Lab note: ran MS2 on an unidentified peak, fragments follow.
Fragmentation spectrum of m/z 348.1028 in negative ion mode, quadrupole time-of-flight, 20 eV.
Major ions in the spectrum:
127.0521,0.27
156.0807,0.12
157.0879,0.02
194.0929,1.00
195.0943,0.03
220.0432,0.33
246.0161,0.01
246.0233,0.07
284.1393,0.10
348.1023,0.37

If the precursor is [M-H]-, then M = 348.1028 + 1.0073 = 349.1101 Da.
My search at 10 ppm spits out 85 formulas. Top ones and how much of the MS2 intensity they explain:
C8H21ClFN7O3S +0.5 ppm, 99%
C16H19N3O4S +1.3 ppm, 99%
C11H20ClN7O2S +3.7 ppm, 99%
C10H20N7O3PS +4.2 ppm, 99%
Tie-break: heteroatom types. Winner C16H19N3O4S (+1.3 ppm, RDBE 9); runner-up C11H20ClN7O2S needs more element kinds.
Candidate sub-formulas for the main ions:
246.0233 C12H8NO3S-, loss of C4H10N2O
220.0432 C11H10NO2S-, loss of C5H8N2O2
194.0929 C9H12N3O2-, loss of C7H6O2S
127.0521 C5H7N2O2-, loss of C11H11NO2S
Assign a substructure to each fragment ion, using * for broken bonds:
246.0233 *C(=O)c1ccn(S(=O)(=O)c2ccc(C)cc2)c1
220.0432 *c1ccn(S(=O)(=O)c2ccc(C)cc2)c1
194.0929 *n1ccc(C(=O)NCC(=O)NCC)c1
127.0521 *C(=O)NCC(=O)NCC
Structure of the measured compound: N-ethyl-2-{[1-(4-methylbenzenesulfonyl)-1H-pyrrol-3-yl]formamido}acetamide, C16H19N3O4S, CCNC(=O)CNC(=O)c1ccn(S(=O)(=O)c2ccc(C)cc2)c1.
